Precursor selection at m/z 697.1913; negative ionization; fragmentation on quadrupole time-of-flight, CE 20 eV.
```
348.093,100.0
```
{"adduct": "[2M-H]-", "neutral_mass": "349.0997", "formula": "C18H15N5OS"}
